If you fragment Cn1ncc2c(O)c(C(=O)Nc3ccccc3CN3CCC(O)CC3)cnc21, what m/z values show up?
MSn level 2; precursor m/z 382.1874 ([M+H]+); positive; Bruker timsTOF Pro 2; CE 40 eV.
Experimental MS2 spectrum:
strong (>30%): 132.0454 [C8H6NO+] 162.0672 [C8H8N3O+] 281.1038 [C15H13N4O2+]
medium (5-30%): 106.0665 [C7H8N+] 176.0460 [C8H6N3O2+] 237.1142 [C14H13N4+] 253.1091 [C14H13N4O+]
weak (<5%): 102.0923 [C5H12NO+] 236.0820 [C14H10N3O+]
